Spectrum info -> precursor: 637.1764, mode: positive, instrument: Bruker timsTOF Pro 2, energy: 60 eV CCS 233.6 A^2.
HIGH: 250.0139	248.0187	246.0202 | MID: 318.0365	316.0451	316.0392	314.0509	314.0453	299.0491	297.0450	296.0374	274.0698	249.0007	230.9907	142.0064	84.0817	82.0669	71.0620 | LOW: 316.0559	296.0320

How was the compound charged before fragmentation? [2M+H]+
Provide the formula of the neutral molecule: C13H16F2N2O3S
What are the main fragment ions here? 248.0187 C9H8F2NO3S+; 84.0817 C5H10N+; 71.0620 C3H7N2+
Write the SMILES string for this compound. Cc1cc(F)c(S(=O)(=O)NC2CCCCNC2=O)cc1F
